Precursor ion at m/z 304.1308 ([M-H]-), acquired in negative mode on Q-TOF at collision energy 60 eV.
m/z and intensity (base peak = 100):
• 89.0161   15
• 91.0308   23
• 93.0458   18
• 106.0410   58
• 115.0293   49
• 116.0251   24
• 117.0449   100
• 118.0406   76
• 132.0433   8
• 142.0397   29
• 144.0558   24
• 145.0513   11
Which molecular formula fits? C16H15N7
Annotation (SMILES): Cc1cc2c(N3CC(Nc4ncccc4C#N)C3)nccn2n1
